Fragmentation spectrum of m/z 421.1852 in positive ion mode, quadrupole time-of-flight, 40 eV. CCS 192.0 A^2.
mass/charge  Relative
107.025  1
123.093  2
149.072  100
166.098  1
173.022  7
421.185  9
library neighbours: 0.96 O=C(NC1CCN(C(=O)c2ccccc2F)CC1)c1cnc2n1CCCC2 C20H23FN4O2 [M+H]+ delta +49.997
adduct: [M+H]+
formula: C21H23F3N4O2
rdbe: 11
groups: amide, benzene ring, piperidine, imidazole, trifluoromethyl
smiles: O=C(NC1CCN(C(=O)c2ccccc2C(F)(F)F)CC1)c1cnc2n1CCCC2
